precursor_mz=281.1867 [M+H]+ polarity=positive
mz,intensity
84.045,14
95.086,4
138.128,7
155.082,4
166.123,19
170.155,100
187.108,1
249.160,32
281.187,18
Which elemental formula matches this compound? C15H24N2O3
Deduce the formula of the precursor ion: C15H25N2O3+
What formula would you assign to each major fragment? 249.160 C14H21N2O2+, 170.155 C10H20NO+, 166.123 C10H16NO+, 155.082 C7H11N2O2+, 138.128 C9H16N+, 95.086 C7H11+, 84.045 C4H6NO+
Any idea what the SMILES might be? COCCN(CC1CC=CCC1)C(=O)C1CCC(=O)N1
Instrument: Bruker timsTOF Pro 2
Energy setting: 20 eV
Collision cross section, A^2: 169.7
